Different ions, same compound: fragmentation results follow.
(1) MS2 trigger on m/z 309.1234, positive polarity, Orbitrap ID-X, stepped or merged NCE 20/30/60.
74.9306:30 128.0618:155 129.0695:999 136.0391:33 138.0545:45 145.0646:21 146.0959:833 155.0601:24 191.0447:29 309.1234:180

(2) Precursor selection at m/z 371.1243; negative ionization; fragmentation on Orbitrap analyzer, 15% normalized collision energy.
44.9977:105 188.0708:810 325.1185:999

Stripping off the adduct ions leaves 326.1267 from 309.1234 as [M+H-H2O]+, 326.1261 from 371.1243 as [M+HCOO]-.
- Formula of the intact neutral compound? C18H18N2O4
- Assign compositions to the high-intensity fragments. from the [M+H-H2O]+ precursor, 146.0959 C10H12N+; 138.0545 C7H8NO2+; 136.0391 C7H6NO2+; 129.0695 C10H9+; 128.0618 C10H8+
- Canonical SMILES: O=C(NCC1(O)CCc2ccccc21)Nc1ccc2c(c1)OCO2
